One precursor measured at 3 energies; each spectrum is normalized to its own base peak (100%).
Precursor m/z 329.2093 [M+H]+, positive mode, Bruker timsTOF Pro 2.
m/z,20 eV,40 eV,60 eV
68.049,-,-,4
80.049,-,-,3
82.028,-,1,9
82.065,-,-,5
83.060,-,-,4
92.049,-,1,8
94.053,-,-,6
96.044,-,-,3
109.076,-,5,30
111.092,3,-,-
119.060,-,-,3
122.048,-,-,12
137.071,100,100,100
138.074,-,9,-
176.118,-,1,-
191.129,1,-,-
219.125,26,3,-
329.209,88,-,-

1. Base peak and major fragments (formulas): 219.125 C11H15N4O+, 137.071 C7H9N2O+, 109.076 C6H9N2+
2. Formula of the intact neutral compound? C17H24N6O
3. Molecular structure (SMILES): CCc1nn(C)cc1C(=O)N1CCCC(c2n[nH]c(C3CC3)n2)C1
